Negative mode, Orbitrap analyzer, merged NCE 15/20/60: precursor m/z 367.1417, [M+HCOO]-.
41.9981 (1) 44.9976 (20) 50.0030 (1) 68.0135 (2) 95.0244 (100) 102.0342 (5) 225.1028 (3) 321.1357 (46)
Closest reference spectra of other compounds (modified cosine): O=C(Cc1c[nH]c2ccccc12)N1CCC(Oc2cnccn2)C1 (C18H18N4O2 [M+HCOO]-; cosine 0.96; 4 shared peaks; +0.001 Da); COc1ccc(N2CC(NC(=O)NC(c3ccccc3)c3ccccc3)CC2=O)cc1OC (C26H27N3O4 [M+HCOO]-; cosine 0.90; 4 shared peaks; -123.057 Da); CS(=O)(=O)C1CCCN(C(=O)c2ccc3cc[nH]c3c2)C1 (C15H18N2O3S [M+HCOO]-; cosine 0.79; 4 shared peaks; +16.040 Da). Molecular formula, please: C18H18N4O2. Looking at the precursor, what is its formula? C19H19N4O4-. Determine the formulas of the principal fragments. 321.1357 C18H17N4O2-, 225.1028 C14H13N2O-, 95.0244 C4H3N2O-. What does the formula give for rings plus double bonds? 12. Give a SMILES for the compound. N#Cc1ccc(C(=O)NC2CCC(Oc3ncccn3)CC2)cc1.
